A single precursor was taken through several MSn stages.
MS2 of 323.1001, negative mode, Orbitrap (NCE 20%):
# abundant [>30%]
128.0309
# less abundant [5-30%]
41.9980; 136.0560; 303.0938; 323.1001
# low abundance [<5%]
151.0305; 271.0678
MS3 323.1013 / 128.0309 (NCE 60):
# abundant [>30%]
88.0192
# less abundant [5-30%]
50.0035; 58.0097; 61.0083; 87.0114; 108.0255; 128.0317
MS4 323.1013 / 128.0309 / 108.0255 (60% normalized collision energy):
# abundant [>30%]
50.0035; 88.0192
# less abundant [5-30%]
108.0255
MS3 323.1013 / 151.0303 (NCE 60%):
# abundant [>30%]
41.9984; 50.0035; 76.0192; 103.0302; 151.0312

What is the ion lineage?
C16H14F3N2O2-, minus C10H10FNO2 gives C6H4F2N-, minus FH gives C6H3FN-
What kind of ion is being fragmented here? [M-H]-. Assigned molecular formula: C16H15F3N2O2. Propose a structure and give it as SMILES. c1ccc(F)cc1C(CNC(=O)Nc1c(F)cccc1F)OC.
